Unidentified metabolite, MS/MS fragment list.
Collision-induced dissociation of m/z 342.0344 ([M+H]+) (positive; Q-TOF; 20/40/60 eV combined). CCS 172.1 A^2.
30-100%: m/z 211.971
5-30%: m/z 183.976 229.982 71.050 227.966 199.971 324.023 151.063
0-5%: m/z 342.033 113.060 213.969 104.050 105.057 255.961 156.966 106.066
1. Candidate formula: C14H16BrNO4
2. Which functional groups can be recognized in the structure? carboxylic acid; amide; benzene ring; aryl bromide
3. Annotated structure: Cc1cc(Br)c(C(=O)O)cc1NC(=O)CC1CCCO1
4. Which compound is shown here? 2-bromo-4-methyl-5-[2-(oxolan-2-yl)acetamido]benzoic acid
